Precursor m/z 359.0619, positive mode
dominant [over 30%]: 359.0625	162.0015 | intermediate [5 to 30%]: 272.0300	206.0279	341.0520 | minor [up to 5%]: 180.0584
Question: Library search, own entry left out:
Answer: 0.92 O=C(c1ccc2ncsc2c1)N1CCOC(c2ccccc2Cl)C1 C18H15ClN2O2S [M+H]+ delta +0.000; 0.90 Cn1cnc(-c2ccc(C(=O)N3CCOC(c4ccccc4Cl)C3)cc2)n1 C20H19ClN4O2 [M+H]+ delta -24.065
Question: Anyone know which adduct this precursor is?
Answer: [M+H]+
Question: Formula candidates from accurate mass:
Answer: C18H15ClN2O2S (+1.0 ppm), C15H16ClFN2O3S (-2.2 ppm), C8H7F5N8O3 (-4.2 ppm), C13H12F6N2OS (-7.9 ppm); 151 CHNOPSFCl formulas within 10 ppm
Question: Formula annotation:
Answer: C18H15ClN2O2S
Question: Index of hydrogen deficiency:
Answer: 12
Question: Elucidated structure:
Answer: O=C(c1ccc2ncsc2c1)N1CCOC(c2cccc(Cl)c2)C1
Question: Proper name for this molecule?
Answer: 6-[2-(3-chlorophenyl)morpholine-4-carbonyl]-1,3-benzothiazole
Question: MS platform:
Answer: Bruker timsTOF Pro 2
Question: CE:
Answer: 20 eV
Question: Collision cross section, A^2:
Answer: 187.6
